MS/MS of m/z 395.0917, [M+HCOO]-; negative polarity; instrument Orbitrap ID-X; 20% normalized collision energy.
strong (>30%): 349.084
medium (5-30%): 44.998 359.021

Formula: C19H15ClN4O
Smiles: Nc1n[nH]c2cc(-c3ccc(=O)n(Cc4cccc(Cl)c4)c3)ccc12
